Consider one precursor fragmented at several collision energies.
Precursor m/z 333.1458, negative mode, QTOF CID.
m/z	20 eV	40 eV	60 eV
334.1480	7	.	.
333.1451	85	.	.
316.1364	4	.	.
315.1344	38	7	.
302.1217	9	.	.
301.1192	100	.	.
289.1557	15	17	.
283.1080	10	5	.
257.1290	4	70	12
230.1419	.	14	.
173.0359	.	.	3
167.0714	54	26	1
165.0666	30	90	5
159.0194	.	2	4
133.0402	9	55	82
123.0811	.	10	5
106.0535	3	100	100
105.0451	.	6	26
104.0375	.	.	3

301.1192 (C16H17N2O4-) rules the low-energy spectrum, and 106.0535 (C6H6N2-) rules the high-energy one.
Question: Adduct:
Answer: [M-H]-
Question: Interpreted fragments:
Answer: 315.1344 C17H19N2O4-, 301.1192 C16H17N2O4-, 289.1557 C16H21N2O3-, 257.1290 C15H17N2O2-, 167.0714 C9H11O3-, 165.0666 C8H9N2O2-, 133.0402 C7H5N2O-, 123.0811 C8H11O-
Question: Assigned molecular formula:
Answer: C17H22N2O5
Question: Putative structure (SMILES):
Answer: COC(=O)Nc1ccc(NC(=O)CC2(C(=O)O)CCCCC2)cc1
